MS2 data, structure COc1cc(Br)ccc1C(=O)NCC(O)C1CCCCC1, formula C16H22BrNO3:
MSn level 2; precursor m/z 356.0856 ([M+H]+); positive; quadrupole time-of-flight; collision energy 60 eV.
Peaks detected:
mz,intensity,formula
212.9552,100,C8H6BrO2+
169.9367,76,C6H3BrO+
154.9497,66,C6H4Br+
197.9318,18,C7H3BrO2+
78.0468,6,C6H6+
182.9447,6,C7H4BrO+
141.9420,5,C5H3Br+
156.9658,3,C6H6Br+
CCS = 178.6
